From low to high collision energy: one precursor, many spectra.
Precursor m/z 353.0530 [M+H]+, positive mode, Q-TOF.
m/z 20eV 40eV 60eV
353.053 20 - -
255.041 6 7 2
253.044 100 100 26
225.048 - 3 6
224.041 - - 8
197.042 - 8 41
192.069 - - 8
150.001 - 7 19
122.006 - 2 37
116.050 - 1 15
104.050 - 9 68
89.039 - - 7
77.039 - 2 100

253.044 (C14H9N2OS+) dominates at low energy and 77.039 (C6H5+) at high energy.
Fragments: 253.044 C14H9N2OS+; 77.039 C6H5+
Formula: C17H12N4OS2
Smiles: O=C(Nc1nccs1)c1cn(-c2ccccc2)nc1-c1cccs1
